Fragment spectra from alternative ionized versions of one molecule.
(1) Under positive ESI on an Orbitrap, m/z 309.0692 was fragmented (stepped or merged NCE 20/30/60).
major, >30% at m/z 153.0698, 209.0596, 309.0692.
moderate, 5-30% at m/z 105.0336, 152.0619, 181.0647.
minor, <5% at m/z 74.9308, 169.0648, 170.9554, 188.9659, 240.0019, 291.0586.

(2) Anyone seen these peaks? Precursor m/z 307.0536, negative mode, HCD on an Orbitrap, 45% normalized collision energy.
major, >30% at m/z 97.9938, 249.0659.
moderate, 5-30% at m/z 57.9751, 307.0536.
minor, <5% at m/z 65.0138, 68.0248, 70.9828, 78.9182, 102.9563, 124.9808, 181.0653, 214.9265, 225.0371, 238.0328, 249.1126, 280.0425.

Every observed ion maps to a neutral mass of 308.0619 from 309.0692 as [M+H]+; 308.0609 from 307.0536 as [M-H]-.
Formula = C17H12N2O2S
Fragments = from the [M-H]- precursor, 97.9938 C3H2N2S-
Smiles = c1cnc(NC(=O)c2ccc(C(=O)c3ccccc3)cc2)s1
Name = 4-benzoyl-N-(1,3-thiazol-2-yl)benzamide
